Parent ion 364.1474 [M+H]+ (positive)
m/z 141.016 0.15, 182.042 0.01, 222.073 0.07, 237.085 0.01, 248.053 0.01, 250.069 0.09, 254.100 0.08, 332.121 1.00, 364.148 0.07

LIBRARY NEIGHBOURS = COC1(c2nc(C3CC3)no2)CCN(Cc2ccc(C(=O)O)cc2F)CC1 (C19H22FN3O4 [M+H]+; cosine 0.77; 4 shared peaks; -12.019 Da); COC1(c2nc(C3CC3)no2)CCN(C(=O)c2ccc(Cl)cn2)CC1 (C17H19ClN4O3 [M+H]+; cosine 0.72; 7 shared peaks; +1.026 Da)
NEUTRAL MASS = 363.1394
CANDIDATE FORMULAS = C18H19F2N3O3 (+1.9 ppm), C16H16F3N7 (-5.0 ppm), C9H27ClN7O2PS (+7.8 ppm); 83 CHNOPSFCl formulas within 10 ppm
FORMULA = C18H19F2N3O3
PRECURSOR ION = C18H20F2N3O3+
FRAGMENTS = 332.121 C17H16F2N3O2+; 254.100 C13H14F2NO2+; 222.073 C12H10F2NO+; 141.016 C7H3F2O+
SMILES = COC1(c2nc(C3CC3)no2)CCN(C(=O)c2cc(F)cc(F)c2)CC1
NAME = 4-(3-cyclopropyl-1,2,4-oxadiazol-5-yl)-1-(3,5-difluorobenzoyl)-4-methoxypiperidine
INSTRUMENT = Bruker timsTOF Pro 2
COLLISION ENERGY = 20 eV
CCS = 189.2
